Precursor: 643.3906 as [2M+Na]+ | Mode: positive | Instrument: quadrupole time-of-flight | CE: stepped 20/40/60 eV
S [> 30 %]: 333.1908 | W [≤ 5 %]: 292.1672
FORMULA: C15H26N4O3
FRAGMENTS: 333.1908 C15H26N4NaO3+
